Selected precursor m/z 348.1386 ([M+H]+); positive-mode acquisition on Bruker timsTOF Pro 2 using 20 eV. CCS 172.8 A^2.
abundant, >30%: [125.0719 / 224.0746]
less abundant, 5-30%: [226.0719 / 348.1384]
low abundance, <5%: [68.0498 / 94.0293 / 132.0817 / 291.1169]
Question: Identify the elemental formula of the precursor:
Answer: C17H22N3O3S+
Question: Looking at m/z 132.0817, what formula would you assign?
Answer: C9H10N+
Question: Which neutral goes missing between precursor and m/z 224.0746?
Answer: C6H8N2O
Question: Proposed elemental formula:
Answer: C17H21N3O3S
Question: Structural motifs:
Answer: amide; aniline nitrogen; sulfonamide; benzene ring
Question: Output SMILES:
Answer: CC(c1cccc(N2CCCS2(=O)=O)c1)N(C)C(=O)c1ccc[nH]1
